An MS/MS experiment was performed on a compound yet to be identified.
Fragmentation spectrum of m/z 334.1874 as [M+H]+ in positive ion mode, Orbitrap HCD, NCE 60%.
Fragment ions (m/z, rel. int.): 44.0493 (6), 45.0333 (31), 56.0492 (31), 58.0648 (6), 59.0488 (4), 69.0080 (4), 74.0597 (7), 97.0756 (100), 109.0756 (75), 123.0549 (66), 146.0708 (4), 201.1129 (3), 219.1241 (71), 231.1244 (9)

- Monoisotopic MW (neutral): 333.1801
- Precursor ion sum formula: C16H24N5O3+
- Fragmentation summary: 219.1241 C11H15N4O+; 123.0549 C6H7N2O+; 109.0756 C6H9N2+; 97.0756 C5H9N2+; 45.0333 C2H5O+
- Peak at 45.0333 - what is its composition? C2H5O+
- What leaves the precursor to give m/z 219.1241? C5H9NO2
- Empirical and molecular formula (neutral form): C16H23N5O3
- What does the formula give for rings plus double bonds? 8
- functional_groups: amide; methoxy; pyrazole; pyrimidine
- Deduced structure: CCc1cc(=O)n(CC(=O)NCCOC)c(-n2nc(C)cc2C)n1
